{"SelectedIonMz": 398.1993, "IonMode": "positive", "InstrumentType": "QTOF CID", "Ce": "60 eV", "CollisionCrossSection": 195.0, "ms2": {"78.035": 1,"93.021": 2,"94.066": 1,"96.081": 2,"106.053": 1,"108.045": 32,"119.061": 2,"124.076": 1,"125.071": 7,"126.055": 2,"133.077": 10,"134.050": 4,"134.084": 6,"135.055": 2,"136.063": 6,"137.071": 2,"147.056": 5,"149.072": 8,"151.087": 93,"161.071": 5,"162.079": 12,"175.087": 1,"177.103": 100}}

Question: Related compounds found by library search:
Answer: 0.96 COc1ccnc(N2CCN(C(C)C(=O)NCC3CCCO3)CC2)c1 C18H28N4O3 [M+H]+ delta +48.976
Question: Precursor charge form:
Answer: [M+H]+
Question: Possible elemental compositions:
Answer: C22H28N3O2P (+0.3 ppm), C21H24FN5O2 (+1.6 ppm), C15H26F3N5O4 (-4.2 ppm), C16H22F3N9 (-7.6 ppm), C23H27NO5 (+7.8 ppm); 68 CHNOPSFCl formulas within 10 ppm
Question: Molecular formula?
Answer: C21H24FN5O2
Question: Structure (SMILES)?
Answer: COc1ccnc(N2CCN(C(C)c3nc(-c4ccc(F)c(C)c4)no3)CC2)c1
